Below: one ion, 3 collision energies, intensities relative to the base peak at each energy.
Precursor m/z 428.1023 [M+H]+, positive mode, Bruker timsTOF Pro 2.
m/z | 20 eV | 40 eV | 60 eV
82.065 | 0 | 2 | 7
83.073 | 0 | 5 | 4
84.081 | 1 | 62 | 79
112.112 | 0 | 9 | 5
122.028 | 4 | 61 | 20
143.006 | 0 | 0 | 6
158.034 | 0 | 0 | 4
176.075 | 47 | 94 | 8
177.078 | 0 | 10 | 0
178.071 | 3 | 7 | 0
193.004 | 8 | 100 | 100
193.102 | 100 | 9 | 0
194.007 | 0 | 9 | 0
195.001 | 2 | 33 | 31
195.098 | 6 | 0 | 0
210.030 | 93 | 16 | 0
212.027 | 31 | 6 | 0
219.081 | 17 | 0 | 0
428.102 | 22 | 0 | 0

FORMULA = C16H21ClF3N3O3S
SMILES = c1c(C(F)(F)F)ccc(CNC(=O)NC2CCN(S(=O)(=O)CC)CC2)c1Cl
